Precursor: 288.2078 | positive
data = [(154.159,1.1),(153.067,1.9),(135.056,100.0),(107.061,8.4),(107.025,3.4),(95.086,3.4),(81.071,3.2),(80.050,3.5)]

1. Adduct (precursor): [M+H]+
2. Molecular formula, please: C17H25N3O
3. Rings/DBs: 7
4. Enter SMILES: C(C)(C)C1N(C(=O)c2c[nH]c(C3CC3)n2)CC12CCCC2
5. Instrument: Bruker timsTOF Pro 2
6. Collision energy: 40 eV
7. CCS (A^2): 175.3
